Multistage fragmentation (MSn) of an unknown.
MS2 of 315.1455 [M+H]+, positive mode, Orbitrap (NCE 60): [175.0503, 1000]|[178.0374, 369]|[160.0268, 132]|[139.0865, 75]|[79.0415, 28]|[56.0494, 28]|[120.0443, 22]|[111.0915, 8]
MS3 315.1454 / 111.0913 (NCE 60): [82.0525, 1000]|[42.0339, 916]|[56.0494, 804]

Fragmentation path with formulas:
C16H19N4O3+, minus C10H8N2O3 gives C6H11N2+
1. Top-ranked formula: C16H18N4O3
2. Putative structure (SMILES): n1cc(C(=O)N2CCN(C3CC3)C(=O)C2)c2c(OC)cccn12
